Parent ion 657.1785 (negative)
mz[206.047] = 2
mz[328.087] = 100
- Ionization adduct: [2M-H]-
- Neutral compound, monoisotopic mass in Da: 329.0933
- Formula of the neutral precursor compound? C14H19NO6S
- Inferred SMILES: Cc1cc(OCC(=O)O)ccc1NC(=O)CS(=O)(=O)C(C)C
- Instrument: Bruker timsTOF Pro 2
- Collision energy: 20 eV
- Collision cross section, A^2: 239.1
